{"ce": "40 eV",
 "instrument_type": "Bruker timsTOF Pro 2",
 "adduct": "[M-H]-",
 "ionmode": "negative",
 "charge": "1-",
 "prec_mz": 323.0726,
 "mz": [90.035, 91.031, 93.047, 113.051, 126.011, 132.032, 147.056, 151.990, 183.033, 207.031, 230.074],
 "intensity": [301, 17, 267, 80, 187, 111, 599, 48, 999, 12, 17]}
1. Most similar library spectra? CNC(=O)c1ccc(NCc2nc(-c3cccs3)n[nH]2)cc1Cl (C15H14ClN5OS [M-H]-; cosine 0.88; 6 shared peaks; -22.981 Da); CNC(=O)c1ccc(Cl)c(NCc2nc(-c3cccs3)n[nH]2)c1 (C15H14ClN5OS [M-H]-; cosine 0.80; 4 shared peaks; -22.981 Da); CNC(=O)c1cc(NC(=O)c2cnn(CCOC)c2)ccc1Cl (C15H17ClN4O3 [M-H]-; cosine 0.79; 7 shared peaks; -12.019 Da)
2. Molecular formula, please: C14H14ClFN4O2
3. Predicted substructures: amide, benzene ring, pyrazole, aryl chloride
4. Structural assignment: n1(CCF)cc(C(=O)Nc2ccc(C(=O)NC)c(Cl)c2)cn1
